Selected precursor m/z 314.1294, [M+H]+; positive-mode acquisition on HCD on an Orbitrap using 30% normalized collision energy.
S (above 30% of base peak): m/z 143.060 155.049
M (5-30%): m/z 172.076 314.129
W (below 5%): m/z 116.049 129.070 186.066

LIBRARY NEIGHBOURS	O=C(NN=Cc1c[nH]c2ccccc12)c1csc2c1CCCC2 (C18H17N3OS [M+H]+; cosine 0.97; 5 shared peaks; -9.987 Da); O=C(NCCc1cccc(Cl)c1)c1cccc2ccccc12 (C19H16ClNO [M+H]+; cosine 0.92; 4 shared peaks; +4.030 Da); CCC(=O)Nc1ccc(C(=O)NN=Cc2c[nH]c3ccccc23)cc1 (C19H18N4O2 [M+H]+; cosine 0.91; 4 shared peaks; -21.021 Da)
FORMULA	C20H15N3O
FRAGMENTS	186.066 C10H8N3O+, 172.076 C11H10NO+, 155.049 C11H7O+, 143.060 C9H7N2+
SMILES	O=C(NN=Cc1c[nH]c2ccccc12)c1cccc2ccccc12
NAME	N'-(1H-indol-3-ylmethylene)-1-naphthohydrazide
